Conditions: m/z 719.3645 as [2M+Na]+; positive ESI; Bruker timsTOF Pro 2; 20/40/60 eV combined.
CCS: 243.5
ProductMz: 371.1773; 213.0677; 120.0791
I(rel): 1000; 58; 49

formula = C19H28N2O2S
fragments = 120.0791 C6H11NNa+
smiles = CC1CCCN(S(=O)(=O)N2CC3CCCCC32c2ccccc2)C1
